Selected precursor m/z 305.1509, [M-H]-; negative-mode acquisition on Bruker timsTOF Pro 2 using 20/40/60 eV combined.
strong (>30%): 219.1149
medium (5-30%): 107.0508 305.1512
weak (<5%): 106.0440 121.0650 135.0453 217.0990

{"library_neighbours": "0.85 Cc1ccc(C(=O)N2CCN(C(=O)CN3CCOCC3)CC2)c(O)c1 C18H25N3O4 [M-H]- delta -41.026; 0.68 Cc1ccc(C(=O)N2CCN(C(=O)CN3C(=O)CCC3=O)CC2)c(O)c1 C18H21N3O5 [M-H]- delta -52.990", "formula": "C16H22N2O4", "fragments": "219.1149 C12H15N2O2-; 121.0650 C8H9O-; 107.0508 C7H7O-", "smiles": "Cc1ccc(C(=O)N2CCN(C(C)CC(=O)O)CC2)c(O)c1", "name": "3-[4-(2-hydroxy-4-methylbenzoyl)piperazin-1-yl]butanoic acid"}
